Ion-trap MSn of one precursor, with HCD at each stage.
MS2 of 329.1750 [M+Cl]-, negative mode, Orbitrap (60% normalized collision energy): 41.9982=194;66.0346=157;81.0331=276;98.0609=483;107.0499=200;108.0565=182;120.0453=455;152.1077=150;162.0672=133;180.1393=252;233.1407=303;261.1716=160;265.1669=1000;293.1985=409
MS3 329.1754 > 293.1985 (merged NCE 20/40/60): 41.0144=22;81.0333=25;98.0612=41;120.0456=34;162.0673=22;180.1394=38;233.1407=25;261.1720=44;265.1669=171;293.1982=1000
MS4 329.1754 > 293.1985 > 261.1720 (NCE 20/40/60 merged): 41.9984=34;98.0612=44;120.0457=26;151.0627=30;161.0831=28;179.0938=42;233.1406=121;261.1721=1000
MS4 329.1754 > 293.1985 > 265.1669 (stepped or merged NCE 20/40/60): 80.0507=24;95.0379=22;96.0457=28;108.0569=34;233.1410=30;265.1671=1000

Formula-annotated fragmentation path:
C15H26ClN4O2- -(ClH)-> C15H25N4O2- -(CH4O)-> C14H21N4O-
C15H26ClN4O2- -(ClH)-> C15H25N4O2- -(C2H4)-> C13H21N4O2-
formula	C15H26N4O2
smiles	CCC(CC)(CNC(=O)C1(Cc2cn[nH]n2)CCC1)OC
